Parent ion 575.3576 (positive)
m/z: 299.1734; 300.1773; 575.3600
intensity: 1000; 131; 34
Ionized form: [2M+Na]+
Predicted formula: C16H24N2O2
What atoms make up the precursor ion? C32H48N4NaO4+
Instrument: Bruker timsTOF Pro 2
Collision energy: 20 eV
Collision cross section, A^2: 251.9
